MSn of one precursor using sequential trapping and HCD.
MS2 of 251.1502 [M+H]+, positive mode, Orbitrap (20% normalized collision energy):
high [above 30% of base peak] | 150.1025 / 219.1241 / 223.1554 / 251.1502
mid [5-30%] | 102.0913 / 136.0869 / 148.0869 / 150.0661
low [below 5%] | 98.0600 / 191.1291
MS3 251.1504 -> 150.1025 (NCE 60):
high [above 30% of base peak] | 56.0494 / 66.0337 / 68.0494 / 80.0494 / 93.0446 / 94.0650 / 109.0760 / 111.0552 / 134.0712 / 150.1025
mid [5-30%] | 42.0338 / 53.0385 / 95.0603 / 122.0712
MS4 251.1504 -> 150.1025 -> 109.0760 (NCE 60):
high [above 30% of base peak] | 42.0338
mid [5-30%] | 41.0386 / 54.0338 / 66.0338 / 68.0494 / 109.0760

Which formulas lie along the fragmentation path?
C12H19N4O2+ -(C4H7NO2)-> C8H12N3+ -(C2H3N)-> C6H9N2+
Neutral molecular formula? C12H18N4O2. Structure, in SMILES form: C(CN1CCN(c2nccc(C)n2)CC1=O)OC. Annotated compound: 1-(2-methoxyethyl)-4-(4-methylpyrimidin-2-yl)piperazin-2-one.
